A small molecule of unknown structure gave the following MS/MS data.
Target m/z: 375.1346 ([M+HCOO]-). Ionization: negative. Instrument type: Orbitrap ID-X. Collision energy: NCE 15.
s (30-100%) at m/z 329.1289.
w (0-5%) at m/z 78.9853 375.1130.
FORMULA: C13H22N4O4S
SMILES: CN(CC(=O)Nc1cnn(CC2CCOCC2)c1)S(C)(=O)=O
